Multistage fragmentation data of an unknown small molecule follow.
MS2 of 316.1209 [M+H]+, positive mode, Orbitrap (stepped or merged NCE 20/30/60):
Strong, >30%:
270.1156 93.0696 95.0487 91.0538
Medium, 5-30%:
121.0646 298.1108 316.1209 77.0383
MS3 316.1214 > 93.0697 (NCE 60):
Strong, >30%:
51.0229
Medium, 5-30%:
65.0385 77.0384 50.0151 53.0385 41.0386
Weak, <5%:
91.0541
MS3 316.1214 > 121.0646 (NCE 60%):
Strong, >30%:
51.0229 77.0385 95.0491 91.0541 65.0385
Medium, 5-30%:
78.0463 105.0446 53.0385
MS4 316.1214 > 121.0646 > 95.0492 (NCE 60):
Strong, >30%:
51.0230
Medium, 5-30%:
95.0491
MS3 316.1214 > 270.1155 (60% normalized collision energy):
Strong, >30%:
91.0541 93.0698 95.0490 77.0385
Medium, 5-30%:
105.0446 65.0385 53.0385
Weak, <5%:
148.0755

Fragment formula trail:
C14H22NO5S+ -(C7H13NO5S)-> C7H9+
C14H22NO5S+ -(C6H13NO4S)-> C8H9O+ -(C2H2)-> C6H7O+
C14H22NO5S+ -(CH2O2)-> C13H20NO3S+
State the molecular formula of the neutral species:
C14H21NO5S
Propose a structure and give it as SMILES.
O=C(O)C1(C(=O)NCC2CCS(=O)(=O)C2)CC2(CCC2)C1
